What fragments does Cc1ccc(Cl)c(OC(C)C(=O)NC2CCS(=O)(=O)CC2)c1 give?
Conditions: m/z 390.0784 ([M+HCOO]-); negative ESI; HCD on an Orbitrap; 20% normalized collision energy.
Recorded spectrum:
<peak_mz>344.072 141.011 44.998 202.054 272.051</peak_mz>
<h>100 15 10 4 4</h>
<label>"C15H19ClNO4S-" "C7H6ClO-" "" "C8H12NO3S-" "C12H15ClNO2S-"</label>
